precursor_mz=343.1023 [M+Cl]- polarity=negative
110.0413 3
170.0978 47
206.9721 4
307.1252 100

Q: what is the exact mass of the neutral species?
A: 308.1325
Q: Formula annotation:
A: C19H17FN2O
Q: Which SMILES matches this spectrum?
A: CCc1nc2ccccc2c(C(=O)Nc2ccc(F)cc2)c1C
Q: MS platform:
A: Orbitrap ID-X
Q: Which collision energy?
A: merged NCE 15/20/60
